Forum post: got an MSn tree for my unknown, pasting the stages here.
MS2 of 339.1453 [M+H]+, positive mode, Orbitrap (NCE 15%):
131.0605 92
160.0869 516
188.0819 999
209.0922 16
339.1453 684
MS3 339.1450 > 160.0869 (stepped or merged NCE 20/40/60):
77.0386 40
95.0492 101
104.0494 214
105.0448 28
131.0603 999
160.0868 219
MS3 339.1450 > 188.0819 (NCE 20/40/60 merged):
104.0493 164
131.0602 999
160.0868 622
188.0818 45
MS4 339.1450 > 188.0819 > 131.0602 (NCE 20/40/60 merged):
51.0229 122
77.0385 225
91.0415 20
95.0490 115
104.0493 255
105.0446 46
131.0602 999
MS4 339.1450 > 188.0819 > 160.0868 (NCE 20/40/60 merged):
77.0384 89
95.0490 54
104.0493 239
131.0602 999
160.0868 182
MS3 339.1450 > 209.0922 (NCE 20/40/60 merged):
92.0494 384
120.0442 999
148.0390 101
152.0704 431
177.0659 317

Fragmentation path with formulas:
C18H19N4O3+ -(C9H9NO3)-> C9H10N3+
C18H19N4O3+ -(C8H9NO2)-> C10H10N3O+ -(C2H3NO)-> C8H7N2+
C18H19N4O3+ -(C8H9NO2)-> C10H10N3O+ -(CO)-> C9H10N3+
C18H19N4O3+ -(C8H6N2)-> C10H13N2O3+
Question: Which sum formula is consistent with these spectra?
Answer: C18H18N4O3
Question: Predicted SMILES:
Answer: COC(=O)c1ccccc1NC(=O)CNCn1cnc2ccccc21
Question: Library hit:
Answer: methyl 2-({[(1H-benzimidazol-1-ylmethyl)amino]acetyl}amino)benzoate
